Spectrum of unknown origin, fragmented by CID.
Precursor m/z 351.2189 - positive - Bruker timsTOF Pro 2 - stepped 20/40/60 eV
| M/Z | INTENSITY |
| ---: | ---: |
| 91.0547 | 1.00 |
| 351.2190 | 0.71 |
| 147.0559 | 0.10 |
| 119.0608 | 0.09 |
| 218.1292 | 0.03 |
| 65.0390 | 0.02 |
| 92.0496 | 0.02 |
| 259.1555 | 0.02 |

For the [M+H]+ case the neutral comes to 351.2189 - 1.0073 = 350.2116 Da.
Candidates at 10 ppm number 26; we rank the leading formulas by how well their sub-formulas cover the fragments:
C18H27FN4O2 -0.5 ppm, 100%
C21H26N4O +2.7 ppm, 100%
C18H30N4OS -6.9 ppm, 100%
Fragment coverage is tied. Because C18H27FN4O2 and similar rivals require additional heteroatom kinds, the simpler C21H26N4O is chosen (+2.7 ppm; RDBE 11).
Peak-by-peak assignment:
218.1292 C12H16N3O+, loss of C9H11N
147.0559 C8H7N2O+, loss of C13H20N2
119.0608 C7H7N2+, loss of C14H20N2O
91.0547 C7H7+, loss of C14H20N4O; benzyl/tropylium
Portions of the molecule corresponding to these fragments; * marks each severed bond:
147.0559 *C(=O)c1cnc(C2CC2)nc1
119.0608 *c1cnc(C2CC2)nc1
91.0547 *Cc1ccccc1
The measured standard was 1-benzyl-4-(2-cyclopropylpyrimidine-5-carbonyl)-6-methyl-1,4-diazepane (C21H26N4O), SMILES CC1CN(Cc2ccccc2)CCN(C(=O)c2cnc(C3CC3)nc2)C1.
